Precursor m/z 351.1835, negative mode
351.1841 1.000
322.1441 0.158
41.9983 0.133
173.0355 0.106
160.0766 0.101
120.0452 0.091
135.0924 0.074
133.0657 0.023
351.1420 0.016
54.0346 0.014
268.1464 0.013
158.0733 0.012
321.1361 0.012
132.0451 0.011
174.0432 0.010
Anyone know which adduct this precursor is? [M-H]-. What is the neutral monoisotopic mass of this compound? 352.1899. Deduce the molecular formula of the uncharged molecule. C20H24N4O2. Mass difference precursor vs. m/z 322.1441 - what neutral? C2H5. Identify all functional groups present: amide, benzene ring, pyrazole. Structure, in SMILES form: Cn1nc2c(c1CNC(=O)c1cccc(C(=O)NC3CC3)c1)CCCC2. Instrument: Orbitrap ID-X, MSn scans merged into one pseudo-MS2. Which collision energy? merged NCE 20/30/40/45/60.
